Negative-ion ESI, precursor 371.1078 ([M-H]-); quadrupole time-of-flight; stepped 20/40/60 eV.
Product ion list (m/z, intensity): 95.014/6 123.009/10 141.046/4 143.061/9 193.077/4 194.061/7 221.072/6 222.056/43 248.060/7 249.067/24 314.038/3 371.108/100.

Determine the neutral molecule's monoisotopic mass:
372.1144
The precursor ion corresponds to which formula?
C19H19N2O4S-
Key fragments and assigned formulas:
314.038 C15H10N2O4S-, 143.061 C9H7N2-, 141.046 C9H5N2-
Note: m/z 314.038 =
C15H10N2O4S-
Which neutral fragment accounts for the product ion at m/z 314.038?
C4H9
Anyone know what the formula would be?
C19H20N2O4S
Unsaturation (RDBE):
11
Which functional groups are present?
sulfonamide; benzene ring; pyridine
Putative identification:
2,5-diethoxy-N-(quinolin-3-yl)benzene-1-sulfonamide
Identify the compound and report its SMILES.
CCOc1ccc(OCC)c(S(=O)(=O)Nc2cnc3ccccc3c2)c1
